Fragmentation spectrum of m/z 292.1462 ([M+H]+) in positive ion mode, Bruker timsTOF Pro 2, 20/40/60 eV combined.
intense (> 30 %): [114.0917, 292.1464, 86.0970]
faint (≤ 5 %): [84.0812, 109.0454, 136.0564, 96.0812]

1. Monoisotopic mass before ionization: 291.1383
2. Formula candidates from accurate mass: C7H20ClF2N7O (+1.1 ppm), C15H18FN3O2 (+2.1 ppm), C13H23FNO3P (-3.6 ppm), C8H15F2N9O (+7.4 ppm); 18 CHNOPSFCl formulas within 10 ppm
3. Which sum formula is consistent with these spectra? C15H18FN3O2
4. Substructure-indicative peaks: 109.0454 = fluorobenzyl
5. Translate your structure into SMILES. Cc1ccc(-c2noc(C3CN(C)CC(C)O3)n2)cc1F
6. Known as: 2-[3-(3-fluoro-4-methylphenyl)-1,2,4-oxadiazol-5-yl]-4,6-dimethylmorpholine
